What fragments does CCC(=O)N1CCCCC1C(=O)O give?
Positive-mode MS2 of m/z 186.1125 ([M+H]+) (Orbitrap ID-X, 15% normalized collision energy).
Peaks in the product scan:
57.033 31
84.080 175
130.086 999
140.107 188
168.102 44
186.113 95
